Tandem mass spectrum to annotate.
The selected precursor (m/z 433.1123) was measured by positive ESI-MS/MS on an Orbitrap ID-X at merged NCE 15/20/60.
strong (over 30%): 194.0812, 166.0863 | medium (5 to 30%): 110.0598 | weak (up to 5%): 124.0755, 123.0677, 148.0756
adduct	[M+H]+
formula	C21H25BrN2O3
smiles	Cc1ccn(CC(C)(O)C(=O)N2CCC(c3ccc(Br)cc3)CC2)c(=O)c1
